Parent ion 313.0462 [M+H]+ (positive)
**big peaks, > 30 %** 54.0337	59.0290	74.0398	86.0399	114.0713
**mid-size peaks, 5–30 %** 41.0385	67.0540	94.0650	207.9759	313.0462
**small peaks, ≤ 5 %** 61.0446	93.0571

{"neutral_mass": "312.0386", "formula": "C12H14BrFN4", "fragments": "74.0398 C3H5FN+, 61.0446 C3H6F+, 59.0290 C3H4F+, 54.0337 C3H4N+, 41.0385 C3H5+", "groups": "secondary amine; benzene ring; aryl bromide", "smiles": "FCCCNCc1cn(-c2ccccc2Br)nn1", "instrument": "Orbitrap ID-X", "collision_energy": "NCE 20/30/60 merged"}
